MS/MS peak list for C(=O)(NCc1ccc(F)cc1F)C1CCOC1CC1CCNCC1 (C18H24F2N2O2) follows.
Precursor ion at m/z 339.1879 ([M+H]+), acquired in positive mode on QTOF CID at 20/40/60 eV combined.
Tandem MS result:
**above 30% of base peak** 339.190 [C18H25F2N2O2+], 127.036 [C7H5F2+]
**5-30%** 196.134 [C11H18NO2+], 110.097 [C7H12N+]
**below 5%** 178.123 [C11H16NO+], 168.139 [C10H18NO+], 150.128 [C10H16N+], 108.082, 93.070, 82.066 [C5H8N+], 81.071 [C6H9+], 79.055
